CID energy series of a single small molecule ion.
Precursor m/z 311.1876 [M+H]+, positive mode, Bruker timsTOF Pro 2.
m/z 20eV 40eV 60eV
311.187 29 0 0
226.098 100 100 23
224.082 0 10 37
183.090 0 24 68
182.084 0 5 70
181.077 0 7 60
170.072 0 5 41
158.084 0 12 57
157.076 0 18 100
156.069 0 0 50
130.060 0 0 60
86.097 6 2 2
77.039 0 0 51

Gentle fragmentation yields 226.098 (C13H12N3O+) as the main ion, while stronger fragmentation makes 157.076 (C10H9N2+) the main ion.
FRAGMENTS	226.098 C13H12N3O+, 224.082 C13H10N3O+, 183.090 C12H11N2+, 182.084 C12H10N2+, 181.077 C12H9N2+, 170.072 C10H8N3+, 158.084 C10H10N2+, 157.076 C10H9N2+
FORMULA	C18H22N4O
SMILES	CCN(C(=O)Nc1c2c(nn1-c1ccccc1)CCC2)C1CC1
